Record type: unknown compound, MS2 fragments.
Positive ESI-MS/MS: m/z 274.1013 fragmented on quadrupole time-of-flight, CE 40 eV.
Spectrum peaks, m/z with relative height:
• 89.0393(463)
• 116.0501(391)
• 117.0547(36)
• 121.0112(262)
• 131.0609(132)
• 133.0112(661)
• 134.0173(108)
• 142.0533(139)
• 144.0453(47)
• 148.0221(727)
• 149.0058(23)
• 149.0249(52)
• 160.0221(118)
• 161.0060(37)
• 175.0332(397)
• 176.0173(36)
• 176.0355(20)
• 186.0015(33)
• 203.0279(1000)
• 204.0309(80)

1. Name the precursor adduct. [M+H]+
2. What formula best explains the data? C14H15N3OS
3. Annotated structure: Nc1nc(C(=O)NCC2CC2)c(-c2ccccc2)s1
4. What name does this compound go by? 2-amino-N-(cyclopropylmethyl)-5-phenyl-1,3-thiazole-4-carboxamide
